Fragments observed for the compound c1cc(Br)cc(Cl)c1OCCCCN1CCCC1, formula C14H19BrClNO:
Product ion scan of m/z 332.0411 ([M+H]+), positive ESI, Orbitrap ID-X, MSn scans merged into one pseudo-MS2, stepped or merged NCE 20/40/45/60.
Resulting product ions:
51.0229 (6, C4H3+), 55.0540 (12, C4H7+), 75.0228 (3, C6H3+), 77.0384 (4, C6H5+), 84.0804 (69, C5H10N+), 91.0542 (6), 95.0490 (3, C6H7O+), 103.0541 (10), 109.9916 (7, C6H3Cl+), 112.0072 (21, C6H5Cl+), 126.1275 (12, C8H16N+), 139.0308 (7, C8H8Cl+), 140.0021 (5, C7H5ClO+), 147.0803 (4, C10H11O+), 167.0257 (12, C9H8ClO+), 182.0493 (14, C10H11ClO+), 190.9255 (3, C6H5BrCl+), 218.9207 (15, C7H5BrClO+), 332.0408 (100, C14H20BrClNO+)
